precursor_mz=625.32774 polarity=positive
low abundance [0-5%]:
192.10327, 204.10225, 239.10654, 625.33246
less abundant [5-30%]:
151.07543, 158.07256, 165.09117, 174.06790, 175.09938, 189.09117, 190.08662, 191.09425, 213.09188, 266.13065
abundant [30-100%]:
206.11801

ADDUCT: [M+H]+
FORMULA: C38H44N2O6
FRAGMENTS: 206.11801 C12H16NO2+, 190.08662 C11H12NO2+, 189.09117 C12H13O2+, 175.09938 C11H13NO+, 174.06790 C11H10O2+, 165.09117 C10H13O2+, 158.07256 C11H10O+, 151.07543 C9H11O2+
CLASS: Isoquinolines and derivatives / Benzylisoquinolines
GROUPS: phenol; methoxy; tertiary amine; benzene ring
NAME: Dauricine
SMILES: c12cc(OC)c(OC)cc1CCN(C)C2Cc1ccc(Oc2cc(CC3c4cc(OC)c(OC)cc4CCN3C)ccc2O)cc1
MAIN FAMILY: Menispermaceae
INSTRUMENT: Orbitrap ID-X
COLLISION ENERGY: NCE 20/45/60 merged
